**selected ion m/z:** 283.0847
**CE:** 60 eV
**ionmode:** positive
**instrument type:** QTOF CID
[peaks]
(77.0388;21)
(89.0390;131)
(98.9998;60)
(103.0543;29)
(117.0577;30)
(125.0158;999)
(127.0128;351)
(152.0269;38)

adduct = [M+H]+
formula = C13H15ClN2O3
groups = ester; lactam; methoxy; tertiary amine; benzene ring; piperazine; aryl chloride
smiles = COC(=O)CN1CCNC(=O)C1c1ccccc1Cl
